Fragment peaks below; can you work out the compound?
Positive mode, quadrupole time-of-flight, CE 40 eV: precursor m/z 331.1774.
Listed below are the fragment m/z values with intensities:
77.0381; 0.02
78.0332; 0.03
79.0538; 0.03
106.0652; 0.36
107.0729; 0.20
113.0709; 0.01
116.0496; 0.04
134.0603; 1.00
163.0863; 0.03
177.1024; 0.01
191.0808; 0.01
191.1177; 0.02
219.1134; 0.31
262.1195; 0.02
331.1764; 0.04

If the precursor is [M+H]+, then M = 331.1774 - 1.0073 = 330.1701 Da.
37 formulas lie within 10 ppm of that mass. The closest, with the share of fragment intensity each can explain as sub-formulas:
C10H22N10OS +0.7 ppm, 100%
C17H22N4O3 +2.8 ppm, 100%
C11H23N8O2P +6.0 ppm, 100%
C10H19FN10O2 +7.5 ppm, 100%
Candidate C17H22N4O3 preferred (+2.8 ppm, RDBE 9); candidates such as C10H22N10OS achieve the same coverage only with more heteroatom kinds.
Can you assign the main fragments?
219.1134 C12H15N2O2+, loss of C5H8N2O
163.0863 C9H11N2O+, loss of C8H12N2O2
134.0603 C8H8NO+, loss of C9H15N3O2
116.0496 C8H6N+, loss of C9H17N3O3
107.0729 C7H9N+, loss of C10H14N3O3
106.0652 C7H8N+, loss of C10H15N3O3
78.0332 C5H4N+, loss of C12H19N3O3
Solution: 4-(3-ethylpyridine-4-carbonyl)-2-[5-(propan-2-yl)-1,3,4-oxadiazol-2-yl]morpholine (C17H22N4O3), SMILES CCc1cnccc1C(=O)N1CCOC(c2nnc(C(C)C)o2)C1.
Stereochemistry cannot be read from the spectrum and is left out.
